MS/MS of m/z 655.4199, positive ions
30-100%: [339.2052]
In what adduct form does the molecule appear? [2M+Na]+. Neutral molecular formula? C19H28N2O2. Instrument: Bruker timsTOF Pro 2. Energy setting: 40 eV. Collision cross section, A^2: 261.5.
